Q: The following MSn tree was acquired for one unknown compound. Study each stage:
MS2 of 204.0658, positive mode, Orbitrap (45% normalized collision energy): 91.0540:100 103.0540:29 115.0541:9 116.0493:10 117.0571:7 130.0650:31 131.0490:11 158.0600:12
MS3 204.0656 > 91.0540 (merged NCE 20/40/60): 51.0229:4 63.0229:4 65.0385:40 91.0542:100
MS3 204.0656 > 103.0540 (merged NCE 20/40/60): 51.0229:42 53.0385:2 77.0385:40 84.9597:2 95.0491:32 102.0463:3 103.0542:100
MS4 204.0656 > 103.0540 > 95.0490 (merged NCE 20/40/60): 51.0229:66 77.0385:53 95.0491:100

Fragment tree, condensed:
C11H10NO3+ -(C4H3NO3)-> C7H7+
1. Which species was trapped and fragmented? [M+H]+
2. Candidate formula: C11H9NO3
3. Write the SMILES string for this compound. O=C(O)c1ncc(Cc2ccccc2)o1
